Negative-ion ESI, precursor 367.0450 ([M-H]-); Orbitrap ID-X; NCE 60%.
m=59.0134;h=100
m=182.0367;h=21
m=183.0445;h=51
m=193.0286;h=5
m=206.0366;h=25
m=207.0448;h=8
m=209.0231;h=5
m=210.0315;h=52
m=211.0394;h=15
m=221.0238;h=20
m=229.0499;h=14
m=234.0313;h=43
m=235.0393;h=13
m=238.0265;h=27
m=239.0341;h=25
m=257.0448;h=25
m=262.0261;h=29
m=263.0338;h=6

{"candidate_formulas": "C17H14F2O5S (-2.0 ppm), C19H12O8 (-2.6 ppm), C15H8F4N4O3 (-2.7 ppm), C9H16ClF3N4O4S (-2.7 ppm), C14H16Cl2F6 (-2.8 ppm); 90 CHNOPSFCl formulas within 5 ppm", "formula": "C19H12O8", "fragments": "262.0261 C16H6O4-; 257.0448 C14H9O5-; 238.0265 C14H6O4-; 234.0313 C15H6O3-; 59.0134 C2H3O2-", "groups": "carboxylic acid, ester, ketone, benzene ring", "name": "Diacerein", "smiles": "CC(=O)Oc1cccc2c1C(=O)c1c(OC(C)=O)cc(C(=O)O)cc1C2=O"}
